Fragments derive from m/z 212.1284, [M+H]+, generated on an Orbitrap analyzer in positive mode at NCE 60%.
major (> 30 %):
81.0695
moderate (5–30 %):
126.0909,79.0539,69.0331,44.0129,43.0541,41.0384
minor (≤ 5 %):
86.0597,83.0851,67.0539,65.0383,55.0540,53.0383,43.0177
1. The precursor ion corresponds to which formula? C11H18NO3+
2. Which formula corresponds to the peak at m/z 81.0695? C6H9+
3. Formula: C11H17NO3
4. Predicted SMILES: O=C(O)C1CCC(NC(=O)C2CC2)CC1
